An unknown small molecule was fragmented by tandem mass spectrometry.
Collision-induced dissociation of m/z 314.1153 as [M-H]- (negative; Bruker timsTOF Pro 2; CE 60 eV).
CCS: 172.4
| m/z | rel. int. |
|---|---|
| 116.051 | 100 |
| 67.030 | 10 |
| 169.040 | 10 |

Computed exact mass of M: 315.1219. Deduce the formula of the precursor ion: C16H16N3O4-. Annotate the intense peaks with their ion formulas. 169.040 C10H5N2O-, 116.051 C8H6N-, 67.030 C3H3N2-. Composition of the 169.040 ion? C10H5N2O-. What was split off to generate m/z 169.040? C6H11NO3. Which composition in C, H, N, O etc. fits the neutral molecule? C16H17N3O4. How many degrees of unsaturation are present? 10. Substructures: carboxylic acid; amide; benzene ring; morpholine; pyrazole. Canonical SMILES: O=C(O)CC1CN(C(=O)c2ccccc2-n2cccn2)CCO1.
